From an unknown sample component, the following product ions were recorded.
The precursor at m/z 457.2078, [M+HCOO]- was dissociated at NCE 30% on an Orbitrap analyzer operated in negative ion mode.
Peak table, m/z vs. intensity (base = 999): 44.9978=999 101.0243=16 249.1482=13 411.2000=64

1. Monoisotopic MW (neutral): 412.2097
2. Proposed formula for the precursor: C22H33O10-
3. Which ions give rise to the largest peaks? 44.9978 CHO2-
4. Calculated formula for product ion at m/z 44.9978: CHO2-
5. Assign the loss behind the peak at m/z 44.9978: C21H32O8
6. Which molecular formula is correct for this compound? C21H32O8
7. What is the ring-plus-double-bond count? 6
8. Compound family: Lipids and lipid-like molecules > Prenol lipids > Terpene lactones
9. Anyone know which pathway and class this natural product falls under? Terpenoids / Sesquiterpenoids / Germacrane sesquiterpenoids
10. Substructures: lactone; alcohol; glycoside
11. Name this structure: sonchuside A
12. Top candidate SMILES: CC1=CCC(OC2OC(CO)C(O)C(O)C2O)C(C)=CC2OC(=O)C(C)C2CC1
